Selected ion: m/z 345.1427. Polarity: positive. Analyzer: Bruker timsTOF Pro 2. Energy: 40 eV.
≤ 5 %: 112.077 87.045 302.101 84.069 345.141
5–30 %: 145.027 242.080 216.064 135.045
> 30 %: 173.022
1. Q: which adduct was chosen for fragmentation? [M+H]+
2. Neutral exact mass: 344.1348
3. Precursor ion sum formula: C16H20F3N2O3+
4. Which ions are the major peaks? 242.080 C12H11F3NO+, 173.022 C8H4F3O+, 145.027 C7H4F3+
5. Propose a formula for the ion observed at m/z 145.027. C7H4F3+
6. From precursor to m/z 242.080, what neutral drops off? C4H9NO2
7. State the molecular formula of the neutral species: C16H19F3N2O3
8. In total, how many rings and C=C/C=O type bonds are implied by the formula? 7
9. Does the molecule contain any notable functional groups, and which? carboxylic acid, amide, tertiary amine, benzene ring, piperazine, trifluoromethyl
10. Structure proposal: C(F)(F)(F)c1ccc(C(=O)N2CCN(CCCC(=O)O)CC2)cc1
